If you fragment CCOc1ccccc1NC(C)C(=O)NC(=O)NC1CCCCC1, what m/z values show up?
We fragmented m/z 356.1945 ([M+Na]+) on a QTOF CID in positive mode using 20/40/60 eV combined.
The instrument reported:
- DOMINANT, > 30 %: 257.0895 [C12H14N2NaO3+]; 356.1939 [C18H27N3NaO3+]
- INTERMEDIATE, 5–30 %: 164.1078 [C10H14NO+]; 186.0894 [C10H13NNaO+]
- MINOR, ≤ 5 %: 136.0769 [C8H10NO+]; 231.1132 [C13H15N2O2+]
CCS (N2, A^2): 198.1
